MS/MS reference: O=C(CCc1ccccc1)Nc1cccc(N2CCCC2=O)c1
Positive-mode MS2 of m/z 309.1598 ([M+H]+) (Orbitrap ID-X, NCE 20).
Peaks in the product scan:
108.0436 [4]
177.1020 [51]
184.0753 [23]
291.1491 [10]
309.1599 [100]
